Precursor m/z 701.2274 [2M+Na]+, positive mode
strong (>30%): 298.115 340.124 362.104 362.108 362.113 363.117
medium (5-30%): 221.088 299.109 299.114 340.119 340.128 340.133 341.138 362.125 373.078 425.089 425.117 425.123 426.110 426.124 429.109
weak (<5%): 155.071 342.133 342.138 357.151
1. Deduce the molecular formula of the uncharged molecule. C16H16F3N3O2
2. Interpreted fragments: 221.088 C12H11F2N2+
3. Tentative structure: CC(=O)N1CC(NC(=O)c2cccc(C#N)c2)CCC1C(F)(F)F
4. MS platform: Bruker timsTOF Pro 2
5. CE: 40 eV
6. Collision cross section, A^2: 245.2
